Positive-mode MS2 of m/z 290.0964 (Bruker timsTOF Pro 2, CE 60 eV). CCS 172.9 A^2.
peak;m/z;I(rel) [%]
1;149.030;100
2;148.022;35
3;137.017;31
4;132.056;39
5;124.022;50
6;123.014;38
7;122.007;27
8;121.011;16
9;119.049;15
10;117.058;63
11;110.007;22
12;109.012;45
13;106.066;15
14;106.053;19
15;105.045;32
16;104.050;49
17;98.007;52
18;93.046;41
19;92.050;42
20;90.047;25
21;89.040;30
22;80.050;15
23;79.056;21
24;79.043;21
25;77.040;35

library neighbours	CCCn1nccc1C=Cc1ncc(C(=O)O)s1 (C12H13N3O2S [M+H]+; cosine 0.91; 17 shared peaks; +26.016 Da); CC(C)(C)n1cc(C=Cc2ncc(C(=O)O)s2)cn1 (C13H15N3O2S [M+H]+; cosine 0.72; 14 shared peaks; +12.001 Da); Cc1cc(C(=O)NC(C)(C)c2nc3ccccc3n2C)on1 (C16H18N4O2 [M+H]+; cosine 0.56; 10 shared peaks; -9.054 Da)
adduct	[M+H]+
neutral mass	289.0885
candidate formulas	C14H15N3O2S (+2.2 ppm), C10H15N3O7 (-6.5 ppm), C8H15ClF3N5O (-9.0 ppm); 40 CHNOPSFCl formulas within 10 ppm
formula	C14H15N3O2S
fragments	117.058 C8H7N+, 105.045 C6H5N2+, 104.050 C7H6N+, 93.046 C5H5N2+, 92.050 C6H6N+
smiles	O=C(O)c1cnc(C=Cc2ccnn2CC2CCC2)s1
